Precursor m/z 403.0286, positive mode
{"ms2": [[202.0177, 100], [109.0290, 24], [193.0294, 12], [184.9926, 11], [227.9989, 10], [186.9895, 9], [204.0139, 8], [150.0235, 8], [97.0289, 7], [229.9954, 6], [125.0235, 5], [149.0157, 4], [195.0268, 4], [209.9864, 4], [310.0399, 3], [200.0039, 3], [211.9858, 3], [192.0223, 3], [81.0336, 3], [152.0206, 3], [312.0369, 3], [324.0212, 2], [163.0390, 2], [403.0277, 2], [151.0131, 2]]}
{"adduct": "[M+H]+", "formula": "C16H16Cl2N2O4S", "precursor_ion": "C16H17Cl2N2O4S+", "name": "4-(5,7-dichloro-1,2,3,4-tetrahydroisoquinoline-2-carbonyl)-N,5-dimethylfuran-2-sulfonamide", "smiles": "CNS(=O)(=O)c1cc(C(=O)N2CCc3c(Cl)cc(Cl)cc3C2)c(C)o1", "instrument": "Bruker timsTOF Pro 2", "collision_energy": "40 eV", "ccs": "196.4"}
